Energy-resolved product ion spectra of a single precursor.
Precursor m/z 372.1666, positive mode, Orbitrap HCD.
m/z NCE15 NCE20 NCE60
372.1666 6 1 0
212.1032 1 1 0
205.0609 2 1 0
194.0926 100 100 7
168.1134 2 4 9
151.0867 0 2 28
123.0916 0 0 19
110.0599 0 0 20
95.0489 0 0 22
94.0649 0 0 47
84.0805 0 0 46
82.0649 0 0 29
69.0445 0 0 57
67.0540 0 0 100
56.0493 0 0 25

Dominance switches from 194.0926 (C9H12N3O2+) to 67.0540 (C5H7+) across the collision energy range.
- Which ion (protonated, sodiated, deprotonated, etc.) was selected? [M+H]+
- Annotated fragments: 194.0926 C9H12N3O2+; 151.0867 C8H11N2O+; 123.0916 C7H11N2+; 110.0599 C6H8NO+; 95.0489 C6H7O+; 94.0649 C6H8N+; 84.0805 C5H10N+; 82.0649 C5H8N+
- Formula: C18H21N5O4
- Propose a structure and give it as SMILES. Cc1noc(C2CCN(C(=O)Nc3ccc4c(c3)NC(=O)C(C)O4)CC2)n1
